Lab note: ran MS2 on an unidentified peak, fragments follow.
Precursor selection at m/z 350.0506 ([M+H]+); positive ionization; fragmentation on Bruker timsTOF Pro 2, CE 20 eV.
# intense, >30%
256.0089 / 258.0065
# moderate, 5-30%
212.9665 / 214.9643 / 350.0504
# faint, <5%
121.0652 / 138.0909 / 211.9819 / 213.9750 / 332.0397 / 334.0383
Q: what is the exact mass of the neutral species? 349.0426
Which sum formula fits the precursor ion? C15H17BrN3O2+
Major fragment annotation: 256.0089 C9H11BrN3O+, 213.9750 C7H7BrN2O+, 212.9665 C7H6BrN2O+
Which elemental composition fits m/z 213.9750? C7H7BrN2O+
Write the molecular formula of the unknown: C15H16BrN3O2
Double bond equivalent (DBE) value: 9
Elucidated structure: O=C(NCCOc1ccccc1)c1[nH]nc(C2CC2)c1Br
